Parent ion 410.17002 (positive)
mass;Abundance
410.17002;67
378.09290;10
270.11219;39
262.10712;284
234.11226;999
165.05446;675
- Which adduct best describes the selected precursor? [M+H]+
- MONOISOTOPIC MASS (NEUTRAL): 409.1638
- Predicted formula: C22H23N3O5
- Putative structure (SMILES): COc1ccc(-c2noc(C3CCCN3C(=O)c3c(OC)cccc3OC)n2)cc1
- Compound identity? 5-[1-(2,6-DIMETHOXYBENZOYL)PYRROLIDIN-2-YL]-3-(4-METHOXYPHENYL)-1,2,4-OXADIAZOLE
- MS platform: Orbitrap ID-X
- Energy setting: 15% (normalized)
